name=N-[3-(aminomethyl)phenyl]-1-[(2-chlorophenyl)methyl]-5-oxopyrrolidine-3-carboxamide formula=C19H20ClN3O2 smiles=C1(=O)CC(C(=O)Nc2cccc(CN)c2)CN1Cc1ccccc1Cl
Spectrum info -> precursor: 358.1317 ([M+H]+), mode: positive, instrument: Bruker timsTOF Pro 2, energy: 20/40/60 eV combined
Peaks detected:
* 341.1058 = 1.00 C19H18ClN2O2+
* 125.0157 = 0.86 C7H6Cl+
* 312.0789 = 0.36 C18H15ClNO2+
* 358.1320 = 0.16 C19H21ClN3O2+
* 284.0839 = 0.14 C17H15ClNO+
